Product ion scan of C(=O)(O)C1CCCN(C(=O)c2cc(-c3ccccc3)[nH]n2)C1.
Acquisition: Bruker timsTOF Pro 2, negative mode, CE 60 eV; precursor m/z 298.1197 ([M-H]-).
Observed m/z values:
65.0140	12
102.0345	23
110.0624	3
115.0549	19
126.0335	5
143.0611	100
168.0508	9
168.0597	3
CCS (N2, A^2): 174.0
